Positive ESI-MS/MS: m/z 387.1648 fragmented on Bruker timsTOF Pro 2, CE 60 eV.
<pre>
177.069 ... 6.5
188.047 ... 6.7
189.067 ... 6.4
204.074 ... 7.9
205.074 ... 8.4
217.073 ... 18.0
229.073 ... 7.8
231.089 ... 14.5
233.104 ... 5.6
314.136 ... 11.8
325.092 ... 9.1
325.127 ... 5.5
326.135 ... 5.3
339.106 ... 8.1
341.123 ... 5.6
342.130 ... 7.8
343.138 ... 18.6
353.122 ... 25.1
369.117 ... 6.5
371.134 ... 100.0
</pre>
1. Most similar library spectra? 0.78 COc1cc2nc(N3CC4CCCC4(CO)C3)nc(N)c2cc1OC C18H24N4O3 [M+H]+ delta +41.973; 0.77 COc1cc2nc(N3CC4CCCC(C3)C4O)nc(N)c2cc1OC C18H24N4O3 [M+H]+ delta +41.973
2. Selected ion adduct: [M+H]+
3. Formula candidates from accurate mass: C11H26N6O7S (-2.2 ppm), C17H21F3N4O3 (+2.5 ppm), C16H25F3O7 (+5.9 ppm), C12H24F2N6O4S (+7.1 ppm); 107 CHNOPSFCl formulas within 10 ppm
4. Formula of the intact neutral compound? C17H21F3N4O3
5. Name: [1-(4-amino-6,7-dimethoxyquinazolin-2-yl)-4-(trifluoromethyl)piperidin-3-yl]methanol
6. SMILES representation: COc1cc2nc(N3CCC(C(F)(F)F)C(CO)C3)nc(N)c2cc1OC
